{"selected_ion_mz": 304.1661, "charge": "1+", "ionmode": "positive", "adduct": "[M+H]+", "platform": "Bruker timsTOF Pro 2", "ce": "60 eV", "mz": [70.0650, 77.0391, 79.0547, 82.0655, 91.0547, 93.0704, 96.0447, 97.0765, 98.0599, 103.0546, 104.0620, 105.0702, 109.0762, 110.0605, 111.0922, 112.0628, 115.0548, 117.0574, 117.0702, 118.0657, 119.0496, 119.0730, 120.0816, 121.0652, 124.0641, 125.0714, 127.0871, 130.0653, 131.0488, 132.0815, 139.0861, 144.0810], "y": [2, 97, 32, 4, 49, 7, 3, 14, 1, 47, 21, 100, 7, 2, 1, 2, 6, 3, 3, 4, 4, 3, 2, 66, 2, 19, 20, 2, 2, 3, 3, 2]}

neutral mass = 303.1583
precursor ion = C16H22N3O3+
fragments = 121.0652 C8H9O+; 105.0702 C8H9+; 77.0391 C6H5+
diagnostic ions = 91.0547 = benzyl/tropylium; 77.0391 = phenyl
formula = C16H21N3O3
rdbe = 8
groups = amide, alcohol, benzene ring, pyrazole
smiles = Cc1nn(C)c(C)c1OCC(=O)NCc1cccc(CO)c1
name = N-{[3-(hydroxymethyl)phenyl]methyl}-2-[(1,3,5-trimethyl-1H-pyrazol-4-yl)oxy]acetamide
